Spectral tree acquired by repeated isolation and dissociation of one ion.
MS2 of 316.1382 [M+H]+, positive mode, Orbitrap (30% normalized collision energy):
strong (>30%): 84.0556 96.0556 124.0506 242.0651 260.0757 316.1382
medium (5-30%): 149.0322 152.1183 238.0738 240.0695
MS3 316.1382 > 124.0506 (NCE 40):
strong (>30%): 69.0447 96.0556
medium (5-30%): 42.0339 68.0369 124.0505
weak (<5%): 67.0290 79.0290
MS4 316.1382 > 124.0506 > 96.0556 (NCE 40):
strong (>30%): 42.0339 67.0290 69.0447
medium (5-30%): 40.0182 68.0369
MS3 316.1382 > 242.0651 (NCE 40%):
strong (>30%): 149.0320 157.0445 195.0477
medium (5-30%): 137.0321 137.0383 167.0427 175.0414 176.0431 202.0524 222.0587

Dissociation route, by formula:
C13H17F3N5O+ -(C8H11F3N2)-> C5H6N3O+ -(CO)-> C4H6N3+
C13H17F3N5O+ -(C4H10O)-> C9H7F3N5+
formula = C13H16F3N5O
smiles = n1c(C(F)(F)F)ccn1CC(=O)Nc1ccnn1CCCC
